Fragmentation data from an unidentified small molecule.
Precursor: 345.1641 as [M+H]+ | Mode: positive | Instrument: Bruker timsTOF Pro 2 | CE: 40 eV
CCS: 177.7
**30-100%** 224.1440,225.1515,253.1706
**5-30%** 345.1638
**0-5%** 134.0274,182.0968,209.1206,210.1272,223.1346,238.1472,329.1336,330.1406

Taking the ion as [M+H]+, the neutral mass is 345.1641 - 1.0073 = 344.1568 Da.
Accurate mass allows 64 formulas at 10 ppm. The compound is C19H24N2O2S (+2.8 ppm, 9 rings plus double bonds).
Subformula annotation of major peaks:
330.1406 C18H22N2O2S+, loss of a methyl radical (CH3)
253.1706 C17H21N2+, loss of C2H4O2S
225.1515 C16H19N+, loss of C3H6NO2S
224.1440 C16H18N+, loss of C3H7NO2S
209.1206 C15H15N+, loss of C4H10NO2S
Which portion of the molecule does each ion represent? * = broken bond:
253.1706 *CN(*)Cc1cccc(-c2cccc(C(C)(C)C)n2)c1
225.1515 *Cc1cccc(-c2cccc(C(C)(C)C)n2)c1
224.1440 *Cc1cccc(-c2cccc(C(C)(C)C)n2)c1
209.1206 *c1cccc(-c2cccc(C(C)(C)C)n2)c1
Identification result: 2-{[3-(6-tert-butylpyridin-2-yl)phenyl]methyl}-1lambda6,2-thiazolidine-1,1-dione (C19H24N2O2S) with SMILES CC(C)(C)c1cccc(-c2cccc(CN3CCCS3(=O)=O)c2)n1.
